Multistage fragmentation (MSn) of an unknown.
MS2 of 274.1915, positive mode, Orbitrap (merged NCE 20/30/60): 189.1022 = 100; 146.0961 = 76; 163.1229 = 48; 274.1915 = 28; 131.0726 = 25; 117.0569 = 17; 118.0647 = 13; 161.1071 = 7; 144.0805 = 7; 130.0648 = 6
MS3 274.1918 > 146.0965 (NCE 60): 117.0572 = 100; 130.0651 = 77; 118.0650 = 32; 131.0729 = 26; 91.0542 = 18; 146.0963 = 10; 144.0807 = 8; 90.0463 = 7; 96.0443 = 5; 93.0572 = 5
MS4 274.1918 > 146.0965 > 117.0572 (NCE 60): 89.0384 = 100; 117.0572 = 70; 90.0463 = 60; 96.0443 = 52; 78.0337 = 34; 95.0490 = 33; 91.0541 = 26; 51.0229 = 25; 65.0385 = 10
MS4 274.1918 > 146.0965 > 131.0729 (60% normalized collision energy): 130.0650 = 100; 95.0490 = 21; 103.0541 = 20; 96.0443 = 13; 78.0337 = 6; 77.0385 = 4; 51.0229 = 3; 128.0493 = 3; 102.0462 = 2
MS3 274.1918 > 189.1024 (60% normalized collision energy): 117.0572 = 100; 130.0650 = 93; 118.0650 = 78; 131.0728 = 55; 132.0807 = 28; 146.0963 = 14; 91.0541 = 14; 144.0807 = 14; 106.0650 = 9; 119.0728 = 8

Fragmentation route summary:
C16H24N3O+ -(C6H12N2O)-> C10H12N+ -(C2H5)-> C8H7N+
C16H24N3O+ -(C6H12N2O)-> C10H12N+ -(CH3)-> C9H9N+
C16H24N3O+ -(C5H11N)-> C11H13N2O+
Q: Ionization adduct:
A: [M+H]+
Q: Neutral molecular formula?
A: C16H23N3O
Q: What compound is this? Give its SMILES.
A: O=C(NC1CCCC1)N1CCC(c2ccccn2)CC1
